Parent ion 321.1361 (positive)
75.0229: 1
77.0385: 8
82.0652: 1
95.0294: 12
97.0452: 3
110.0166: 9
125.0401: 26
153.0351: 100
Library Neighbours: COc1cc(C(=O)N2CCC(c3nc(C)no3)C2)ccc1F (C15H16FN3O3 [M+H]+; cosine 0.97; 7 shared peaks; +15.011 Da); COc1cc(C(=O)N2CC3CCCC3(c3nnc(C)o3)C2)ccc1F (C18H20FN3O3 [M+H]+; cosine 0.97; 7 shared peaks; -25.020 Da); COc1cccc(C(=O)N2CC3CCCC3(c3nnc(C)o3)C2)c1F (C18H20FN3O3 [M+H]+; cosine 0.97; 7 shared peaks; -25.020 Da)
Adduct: [M+H]+
Formula: C15H17FN4O3
Precursor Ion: C15H18FN4O3+
Smiles: COc1cccc(C(=O)N2CCC(O)(Cn3ccnn3)C2)c1F
Name: 1-(2-fluoro-3-methoxybenzoyl)-3-[(1H-1,2,3-triazol-1-yl)methyl]pyrrolidin-3-ol
Instrument: Bruker timsTOF Pro 2
Collision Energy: 40 eV
Ccs: 171.9
